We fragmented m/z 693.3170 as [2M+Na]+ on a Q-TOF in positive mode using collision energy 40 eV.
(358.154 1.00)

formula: C20H21N3O2
fragments: 358.154 C20H21N3NaO2+
